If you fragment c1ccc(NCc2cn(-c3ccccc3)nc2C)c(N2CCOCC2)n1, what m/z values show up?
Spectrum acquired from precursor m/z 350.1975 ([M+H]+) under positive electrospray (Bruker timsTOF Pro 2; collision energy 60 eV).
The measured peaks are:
strong (>30%): 77.0387 103.0546 130.0657 171.0924
medium (5-30%): 118.0655 119.0617 128.0496 144.0813 155.0610 156.0687
CCS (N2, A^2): 192.3
